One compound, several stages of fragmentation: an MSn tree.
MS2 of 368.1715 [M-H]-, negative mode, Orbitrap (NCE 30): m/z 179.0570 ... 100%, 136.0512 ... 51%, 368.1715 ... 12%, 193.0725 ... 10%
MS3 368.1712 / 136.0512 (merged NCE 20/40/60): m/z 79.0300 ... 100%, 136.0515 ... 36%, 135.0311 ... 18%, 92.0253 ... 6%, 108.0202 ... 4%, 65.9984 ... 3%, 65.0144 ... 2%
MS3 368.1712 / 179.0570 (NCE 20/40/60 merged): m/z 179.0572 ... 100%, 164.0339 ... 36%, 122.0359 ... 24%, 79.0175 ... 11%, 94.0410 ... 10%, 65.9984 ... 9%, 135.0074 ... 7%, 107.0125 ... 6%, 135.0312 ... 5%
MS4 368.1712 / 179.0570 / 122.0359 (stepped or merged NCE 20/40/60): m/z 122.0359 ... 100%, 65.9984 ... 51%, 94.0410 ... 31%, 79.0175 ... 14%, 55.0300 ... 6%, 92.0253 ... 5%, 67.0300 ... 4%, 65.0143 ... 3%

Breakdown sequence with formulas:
C19H22N5O3-, minus C12H15NO gives C7H7N4O2-, minus C2H3NO gives C5H4N3O-
formula: C19H23N5O3
class: Imidazopyrimidines / Purines and purine derivatives
smiles: Cn1c(=O)n(C)c(=O)c2c1ncn2CC(=O)Nc1ccc(C(C)CC)cc1
